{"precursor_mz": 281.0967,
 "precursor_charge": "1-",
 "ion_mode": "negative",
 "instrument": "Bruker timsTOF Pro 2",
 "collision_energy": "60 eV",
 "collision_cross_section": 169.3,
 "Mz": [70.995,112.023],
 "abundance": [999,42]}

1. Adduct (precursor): [M-H]-
2. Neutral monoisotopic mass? 282.1038
3. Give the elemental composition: C13H18N2O3S
4. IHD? 6
5. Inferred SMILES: Cc1nc(C)c(C(=O)NC2(C(=O)O)CCCCC2)s1
6. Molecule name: 1-(2,4-dimethyl-1,3-thiazole-5-amido)cyclohexane-1-carboxylic acid
